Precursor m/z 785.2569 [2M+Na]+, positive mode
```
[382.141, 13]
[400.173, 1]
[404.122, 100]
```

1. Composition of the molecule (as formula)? C20H19N3O5
2. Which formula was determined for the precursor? C40H38N6NaO10+
3. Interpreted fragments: 404.122 C20H19N3NaO5+
4. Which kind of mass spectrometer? Bruker timsTOF Pro 2
5. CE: 20 eV
6. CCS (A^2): 269.7
